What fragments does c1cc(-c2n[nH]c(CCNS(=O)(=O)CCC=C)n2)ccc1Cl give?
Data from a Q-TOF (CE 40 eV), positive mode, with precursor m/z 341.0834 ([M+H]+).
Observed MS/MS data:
# Tall
206.049 [C10H9ClN3+]; 194.048 [C9H9ClN3+]; 193.041
# Medium
223.075 [C10H12ClN4+]; 138.011; 153.022; 219.044 [C10H8ClN4+]; 269.027 [C10H10ClN4OS+]; 221.060 [C10H10ClN4+]
# Short
154.029; 192.033 [C9H7ClN3+]; 235.076
